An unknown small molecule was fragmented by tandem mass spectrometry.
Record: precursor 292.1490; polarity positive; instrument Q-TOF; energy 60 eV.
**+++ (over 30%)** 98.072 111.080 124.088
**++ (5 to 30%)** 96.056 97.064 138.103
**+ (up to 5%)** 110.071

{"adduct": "[M+H]+", "neutral_mass": "291.1405", "precursor_ion": "C15H22N3OS+", "fragments": "138.103 C7H12N3+, 124.088 C6H10N3+, 98.072 C4H8N3+, 96.056 C4H6N3+", "formula": "C15H21N3OS", "rdbe": "7", "groups": "benzene ring", "smiles": "CCCn1c(C)nnc1CS(=O)c1cc(C)ccc1C"}
